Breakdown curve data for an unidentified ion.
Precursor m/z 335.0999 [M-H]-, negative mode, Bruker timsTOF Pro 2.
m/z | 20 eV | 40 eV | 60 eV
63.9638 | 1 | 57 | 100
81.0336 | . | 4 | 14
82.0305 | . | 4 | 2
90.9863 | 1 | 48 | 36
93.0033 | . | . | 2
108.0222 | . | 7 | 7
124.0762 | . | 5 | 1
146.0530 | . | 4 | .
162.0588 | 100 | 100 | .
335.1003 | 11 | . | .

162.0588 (C6H12NO2S-) rules the low-energy spectrum, and 63.9638 (O2S-) rules the high-energy one.
Question: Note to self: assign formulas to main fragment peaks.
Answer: 162.0588 C6H12NO2S-; 90.9863 C2H3O2S-; 81.0336 C5H5O-; 63.9638 O2S-
Question: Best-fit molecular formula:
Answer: C12H18F2N4O3S
Question: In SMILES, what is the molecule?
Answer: CC1CCN(C(=O)Nc2cnn(CC(F)F)c2)CCS1(=O)=O
